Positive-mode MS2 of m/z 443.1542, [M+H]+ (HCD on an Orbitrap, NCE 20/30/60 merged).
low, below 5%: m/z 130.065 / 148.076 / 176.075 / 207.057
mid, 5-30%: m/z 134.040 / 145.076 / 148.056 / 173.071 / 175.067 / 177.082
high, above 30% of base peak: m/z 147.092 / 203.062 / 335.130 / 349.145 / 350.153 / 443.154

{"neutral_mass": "442.1475", "precursor_ion": "C22H24FN4O3S+", "fragments": "349.145 C20H18FN4O+, 335.130 C19H16FN4O+, 203.062 C11H8FN2O+, 177.082 C10H10FN2+, 147.092 C9H11N2+", "formula": "C22H23FN4O3S", "groups": "amide, aniline nitrogen, sulfonamide, benzene ring, pyrazole, aryl fluoride", "smiles": "c1cc(-c2cc(C(=O)Nc3ccc4c(c3)CCCN4S(=O)(=O)CC)n(C)n2)ccc1F"}
